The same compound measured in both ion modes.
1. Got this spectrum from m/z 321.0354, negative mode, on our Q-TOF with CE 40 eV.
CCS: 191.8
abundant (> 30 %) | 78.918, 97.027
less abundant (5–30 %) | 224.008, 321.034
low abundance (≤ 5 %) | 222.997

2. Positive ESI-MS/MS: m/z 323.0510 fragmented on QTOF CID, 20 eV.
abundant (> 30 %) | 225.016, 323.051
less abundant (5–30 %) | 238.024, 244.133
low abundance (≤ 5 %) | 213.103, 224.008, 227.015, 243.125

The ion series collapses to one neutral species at 322.0427 from 321.0354 as [M-H]-, 322.0437 from 323.0510 as [M+H]+.
1. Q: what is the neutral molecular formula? C13H15BrN4O
2. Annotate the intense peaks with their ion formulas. from the [M+H]+ precursor, 244.133 C13H16N4O+, 238.024 C11H13BrN+, 225.016 C10H12BrN+, 224.008 C10H11BrN+
3. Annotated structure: O=c1nc(CN2CCCCc3cc(Br)ccc32)[nH][nH]1
4. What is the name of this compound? 5-[(7-bromo-2,3,4,5-tetrahydro-1H-1-benzazepin-1-yl)methyl]-2,3-dihydro-1H-1,2,4-triazol-3-one
